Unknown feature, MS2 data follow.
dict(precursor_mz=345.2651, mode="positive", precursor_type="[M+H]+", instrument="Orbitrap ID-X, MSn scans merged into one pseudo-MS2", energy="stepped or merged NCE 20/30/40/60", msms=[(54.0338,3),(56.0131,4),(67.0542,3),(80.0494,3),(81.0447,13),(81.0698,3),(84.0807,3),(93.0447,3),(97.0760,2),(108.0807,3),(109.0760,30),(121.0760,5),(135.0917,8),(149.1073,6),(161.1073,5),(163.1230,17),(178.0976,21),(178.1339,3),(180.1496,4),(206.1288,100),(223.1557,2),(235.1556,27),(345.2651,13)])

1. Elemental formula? C20H32N4O
2. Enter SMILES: N(CCC1=CCCCCC1)C(=O)N1CCC(c2cnn(CC)c2)CC1
